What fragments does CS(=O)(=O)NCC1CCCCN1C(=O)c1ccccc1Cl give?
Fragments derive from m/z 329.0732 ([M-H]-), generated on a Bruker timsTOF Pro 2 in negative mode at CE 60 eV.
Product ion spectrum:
strong (>30%): 78.9739 [HNO2S-] 93.9974 [CH4NO2S-]
medium (5-30%): 63.9628 [O2S-]
